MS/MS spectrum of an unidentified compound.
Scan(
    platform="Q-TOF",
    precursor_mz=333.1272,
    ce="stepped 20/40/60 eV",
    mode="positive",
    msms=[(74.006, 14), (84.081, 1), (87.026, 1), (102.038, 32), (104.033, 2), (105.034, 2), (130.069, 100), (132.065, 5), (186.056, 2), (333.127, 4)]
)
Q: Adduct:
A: [M+H]+
Q: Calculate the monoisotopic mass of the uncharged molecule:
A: 332.1195
Q: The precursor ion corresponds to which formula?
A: C17H21N2O3S+
Q: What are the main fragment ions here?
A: 130.069 C6H12NS+, 102.038 C4H8NS+, 74.006 C2H4NS+
Q: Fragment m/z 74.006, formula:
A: C2H4NS+
Q: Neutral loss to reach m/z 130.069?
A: C11H9NO3
Q: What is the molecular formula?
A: C17H20N2O3S
Q: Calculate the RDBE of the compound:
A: 9
Q: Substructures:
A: ester; tertiary amine; thioether; benzene ring
Q: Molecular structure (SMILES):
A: Cc1nc(C(=O)OCCN2CCSCC2)c(-c2ccccc2)o1
